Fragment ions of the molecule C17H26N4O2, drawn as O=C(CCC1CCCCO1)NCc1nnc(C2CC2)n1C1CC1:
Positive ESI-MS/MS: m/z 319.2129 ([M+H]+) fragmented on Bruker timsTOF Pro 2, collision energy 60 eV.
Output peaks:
(77.0393 29) (79.0547 45) (81.0705 84)
(85.0289 27) (93.0452 38) (94.0660 29)
(95.0861 47) (97.0652 40) (110.0718 52)
(122.0719 49) (123.0796 18) (134.0715 25)
(137.0824 18) (147.0795 15) (150.1033 76)
(160.0874 24) (161.0948 13) (162.1034 100)
(179.1302 20)
